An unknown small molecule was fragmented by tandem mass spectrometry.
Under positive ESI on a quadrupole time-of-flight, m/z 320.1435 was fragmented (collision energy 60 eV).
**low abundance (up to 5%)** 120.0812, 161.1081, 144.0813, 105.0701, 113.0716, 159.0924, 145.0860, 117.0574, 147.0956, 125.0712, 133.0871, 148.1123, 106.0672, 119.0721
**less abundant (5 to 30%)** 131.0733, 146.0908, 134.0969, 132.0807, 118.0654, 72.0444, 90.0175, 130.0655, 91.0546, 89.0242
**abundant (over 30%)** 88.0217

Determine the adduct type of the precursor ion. [M+H]+. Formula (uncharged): C16H21N3O2S. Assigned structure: CC(=O)N1CSCC1C(=O)N1CCN(C)c2ccccc2C1. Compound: 1-[4-(1-methyl-2,3,4,5-tetrahydro-1H-1,4-benzodiazepine-4-carbonyl)-1,3-thiazolidin-3-yl]ethan-1-one.
